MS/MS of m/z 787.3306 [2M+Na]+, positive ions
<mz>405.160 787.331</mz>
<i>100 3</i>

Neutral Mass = 382.1704
Formula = C19H24F2N2O4
Precursor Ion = C38H48F4N4NaO8+
Rdbe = 8
Instrument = Bruker timsTOF Pro 2
Collision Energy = 20 eV
Ccs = 271.6
